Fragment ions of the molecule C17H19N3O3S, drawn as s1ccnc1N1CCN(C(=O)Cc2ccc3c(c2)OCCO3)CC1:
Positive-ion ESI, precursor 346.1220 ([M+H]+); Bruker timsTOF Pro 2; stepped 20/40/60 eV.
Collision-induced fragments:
**WEAK** 77.0399 [C6H5+]	100.0226	105.0342 [C7H5O+]
**MEDIUM** 121.0657 [C8H9O+]	123.0451 [C7H7O2+]	127.0333 [C5H7N2S+]
**STRONG** 149.0607 [C9H9O2+]	170.0754 [C7H12N3S+]	346.1226 [C17H20N3O3S+]
Collision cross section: 171.9
